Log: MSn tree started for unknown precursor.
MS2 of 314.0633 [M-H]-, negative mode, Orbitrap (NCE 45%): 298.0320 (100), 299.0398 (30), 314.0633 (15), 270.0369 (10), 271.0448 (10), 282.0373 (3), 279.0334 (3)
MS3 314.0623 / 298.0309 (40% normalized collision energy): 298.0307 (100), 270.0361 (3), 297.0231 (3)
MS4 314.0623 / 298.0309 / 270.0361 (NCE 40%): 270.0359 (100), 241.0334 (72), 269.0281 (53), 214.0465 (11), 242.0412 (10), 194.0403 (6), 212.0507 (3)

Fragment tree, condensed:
C17H10F2NO3-, minus CH4 gives C16H6F2NO3-, minus CO gives C15H6F2NO2-
formula: C17H11F2NO3
smiles: COc1ccc(C(=O)c2c[nH]c3cc(F)c(F)cc3c2=O)cc1
